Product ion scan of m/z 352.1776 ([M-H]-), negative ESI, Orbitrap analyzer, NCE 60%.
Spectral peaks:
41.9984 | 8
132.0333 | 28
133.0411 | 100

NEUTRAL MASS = 353.1852
PRECURSOR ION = C19H22N5O2-
FRAGMENTS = 133.0411 C7H5N2O-; 132.0333 C7H4N2O-; 41.9984 CNO-
DIAGNOSTIC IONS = 41.9984 = cyanate
FORMULA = C19H23N5O2
RDBE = 11
GROUPS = amide; benzene ring; piperidine; imidazole; pyrazole
SMILES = CCn1nc(C)cc1C(=O)N1CCC(n2c(=O)[nH]c3ccccc32)CC1
